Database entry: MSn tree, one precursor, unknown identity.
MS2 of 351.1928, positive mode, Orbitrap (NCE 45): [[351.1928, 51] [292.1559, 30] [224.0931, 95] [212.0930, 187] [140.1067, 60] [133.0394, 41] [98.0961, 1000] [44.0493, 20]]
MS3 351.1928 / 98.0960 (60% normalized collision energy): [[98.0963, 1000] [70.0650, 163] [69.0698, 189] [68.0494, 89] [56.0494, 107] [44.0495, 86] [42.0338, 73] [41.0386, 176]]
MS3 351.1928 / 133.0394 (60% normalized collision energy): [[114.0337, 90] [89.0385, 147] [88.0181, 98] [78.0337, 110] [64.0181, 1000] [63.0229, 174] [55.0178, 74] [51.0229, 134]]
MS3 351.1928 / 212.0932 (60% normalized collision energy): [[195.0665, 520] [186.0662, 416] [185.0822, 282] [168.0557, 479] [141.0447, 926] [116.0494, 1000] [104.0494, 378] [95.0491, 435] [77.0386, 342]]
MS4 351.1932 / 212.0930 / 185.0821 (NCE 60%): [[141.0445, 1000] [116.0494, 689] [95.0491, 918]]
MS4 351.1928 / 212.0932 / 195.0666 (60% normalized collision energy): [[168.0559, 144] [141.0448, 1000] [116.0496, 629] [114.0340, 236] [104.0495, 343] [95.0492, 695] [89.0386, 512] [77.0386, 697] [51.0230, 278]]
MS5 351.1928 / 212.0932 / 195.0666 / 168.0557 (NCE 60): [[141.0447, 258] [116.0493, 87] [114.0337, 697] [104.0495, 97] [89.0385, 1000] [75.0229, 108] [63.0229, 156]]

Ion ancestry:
C19H23N6O+, minus C13H11N5O gives C6H12N+
C19H23N6O+, minus C8H13NO gives C11H10N5+, minus CHN gives C10H9N4+
C19H23N6O+, minus C8H13NO gives C11H10N5+, minus H3N gives C11H7N4+, minus CHN gives C10H6N3+
In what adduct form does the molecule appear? [M+H]+
Which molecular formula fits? C19H22N6O
Predicted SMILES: CC(=O)N1CCC(CNc2ncnc3c2ncn3-c2ccccc2)CC1
